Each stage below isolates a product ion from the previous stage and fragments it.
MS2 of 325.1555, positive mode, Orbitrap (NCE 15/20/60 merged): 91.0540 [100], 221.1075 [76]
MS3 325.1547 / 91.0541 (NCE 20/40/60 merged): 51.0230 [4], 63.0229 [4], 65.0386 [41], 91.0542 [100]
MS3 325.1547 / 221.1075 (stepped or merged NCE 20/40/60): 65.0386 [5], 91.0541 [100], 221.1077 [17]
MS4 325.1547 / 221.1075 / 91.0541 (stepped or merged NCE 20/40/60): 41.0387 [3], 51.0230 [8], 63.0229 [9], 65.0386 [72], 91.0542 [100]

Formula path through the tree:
C19H21N2O3+, minus C12H14N2O3 gives C7H7+
C19H21N2O3+, minus C4H8O3 gives C15H13N2+, minus C8H6N2 gives C7H7+
- which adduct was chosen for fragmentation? [M+H]+
- What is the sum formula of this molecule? C19H20N2O3
- Class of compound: Indazoles
- Structure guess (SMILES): CC(C)(OCc1nn(Cc2ccccc2)c2ccccc12)C(=O)O
- Proper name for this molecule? Bindarit
